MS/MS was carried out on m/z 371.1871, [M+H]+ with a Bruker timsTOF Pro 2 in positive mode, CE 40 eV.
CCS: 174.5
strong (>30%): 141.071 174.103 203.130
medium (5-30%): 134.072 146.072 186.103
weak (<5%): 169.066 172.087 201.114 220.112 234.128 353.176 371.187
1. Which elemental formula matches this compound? C23H22N4O
2. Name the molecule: 2-(naphthalen-1-yl)-1-(3-{[1,2,4]triazolo[4,3-a]pyridin-3-yl}piperidin-1-yl)ethan-1-one
3. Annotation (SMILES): c1ccc2nnc(C3CCCN(C(=O)Cc4cccc5ccccc45)C3)n2c1
